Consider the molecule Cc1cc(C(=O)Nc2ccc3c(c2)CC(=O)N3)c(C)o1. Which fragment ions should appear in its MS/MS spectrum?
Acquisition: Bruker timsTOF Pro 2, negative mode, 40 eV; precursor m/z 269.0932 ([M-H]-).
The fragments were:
173.0355|100 147.0566|90
146.0492|57 119.0613|12
197.0710|11 130.0289|8
95.0490|7 120.0447|7
